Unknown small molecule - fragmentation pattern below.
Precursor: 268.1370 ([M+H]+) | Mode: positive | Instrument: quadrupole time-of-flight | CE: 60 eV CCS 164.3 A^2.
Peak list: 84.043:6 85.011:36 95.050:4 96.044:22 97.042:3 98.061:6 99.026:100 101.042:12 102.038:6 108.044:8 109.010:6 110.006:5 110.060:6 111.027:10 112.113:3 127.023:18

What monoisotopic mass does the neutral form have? 267.1293. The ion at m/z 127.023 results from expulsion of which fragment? C8H15NO. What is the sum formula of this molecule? C14H21NO2S. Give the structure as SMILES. O=C1CC2(CCSC2)C(=O)N1CCC1CCCC1. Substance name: 7-(2-cyclopentylethyl)-2-thia-7-azaspiro[4.4]nonane-6,8-dione.
